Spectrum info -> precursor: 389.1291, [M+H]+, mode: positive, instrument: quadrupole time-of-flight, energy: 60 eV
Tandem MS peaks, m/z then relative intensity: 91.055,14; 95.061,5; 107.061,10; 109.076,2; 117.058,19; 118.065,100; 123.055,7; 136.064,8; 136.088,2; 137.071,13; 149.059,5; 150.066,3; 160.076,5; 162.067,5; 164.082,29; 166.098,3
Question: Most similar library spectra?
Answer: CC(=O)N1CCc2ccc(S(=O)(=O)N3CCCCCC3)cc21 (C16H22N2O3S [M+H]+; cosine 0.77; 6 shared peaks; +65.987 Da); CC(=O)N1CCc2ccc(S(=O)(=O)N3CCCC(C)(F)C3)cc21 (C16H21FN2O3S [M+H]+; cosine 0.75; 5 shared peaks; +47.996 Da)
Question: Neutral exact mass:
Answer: 388.1205
Question: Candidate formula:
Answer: C18H20N4O4S
Question: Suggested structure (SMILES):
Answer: CC(=O)N1CCc2ccc(S(=O)(=O)N3CCc4c(ncn(C)c4=O)C3)cc21
Question: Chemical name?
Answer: 7-[(1-acetyl-2,3-dihydro-1H-indol-6-yl)sulfonyl]-3-methyl-3H,4H,5H,6H,7H,8H-pyrido[3,4-d]pyrimidin-4-one
